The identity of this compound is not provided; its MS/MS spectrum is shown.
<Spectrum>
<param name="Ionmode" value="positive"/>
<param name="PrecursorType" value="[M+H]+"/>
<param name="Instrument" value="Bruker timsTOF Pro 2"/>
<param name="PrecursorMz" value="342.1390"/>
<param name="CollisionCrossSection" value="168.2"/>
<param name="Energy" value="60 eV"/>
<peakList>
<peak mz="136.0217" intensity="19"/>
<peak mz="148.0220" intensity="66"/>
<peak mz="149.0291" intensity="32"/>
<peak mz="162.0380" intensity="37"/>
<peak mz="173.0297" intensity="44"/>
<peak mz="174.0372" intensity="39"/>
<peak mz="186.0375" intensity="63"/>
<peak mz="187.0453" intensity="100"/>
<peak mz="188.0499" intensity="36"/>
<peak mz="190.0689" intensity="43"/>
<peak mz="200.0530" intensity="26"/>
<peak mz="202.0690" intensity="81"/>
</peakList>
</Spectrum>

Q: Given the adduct [M+H]+, what is the neutral mass? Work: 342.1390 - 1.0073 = 341.1317 Da.
Candidates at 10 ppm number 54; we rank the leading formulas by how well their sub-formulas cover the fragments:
C17H19N5OS +2.0 ppm, 100%
C14H20FN5O2S -1.3 ppm, 94%
C11H18F3N5O4 +1.9 ppm, 94%
C14H17F2N5O3 +5.2 ppm, 94%
Fragments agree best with C17H19N5OS, which has 11 rings plus double bonds and a +2.0 ppm error.
How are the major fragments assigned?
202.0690 C12H12NS+, loss of C5H8N4O
187.0453 C11H9NS+, loss of C6H11N4O
186.0375 C11H8NS+, loss of C6H12N4O
173.0297 C10H7NS+, loss of C7H13N4O
148.0220 C8H6NS+, loss of C9H14N4O
Fragments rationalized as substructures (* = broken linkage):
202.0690 *CCCC(C*)c1nc2ccccc2s1
148.0220 *C(*)c1nc2ccccc2s1
Record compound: 1-[3-(1,3-benzothiazol-2-yl)piperidin-1-yl]-3-(1H-1,2,4-triazol-1-yl)propan-1-one [C17H19N5OS] O=C(CCn1cncn1)N1CCCC(c2nc3ccccc3s2)C1
